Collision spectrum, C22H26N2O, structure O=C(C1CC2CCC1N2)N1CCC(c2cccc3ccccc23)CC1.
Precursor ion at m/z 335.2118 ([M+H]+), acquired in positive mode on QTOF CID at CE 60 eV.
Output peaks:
m/z (Th)	I	label
68.050	14	C4H6N+
77.039	3	C6H5+
79.055	9	C6H7+
80.050	100	C5H6N+
81.035	3	C5H5O+
81.071	20	C6H9+
82.067	8	C5H8N+
84.082	7	C5H10N+
93.058	4	C6H7N+
96.081	14	C6H10N+
106.066	4	C7H8N+
124.076	25	C7H10NO+
141.070	7	C11H9+
165.070	3	C13H9+
167.086	4	C13H11+
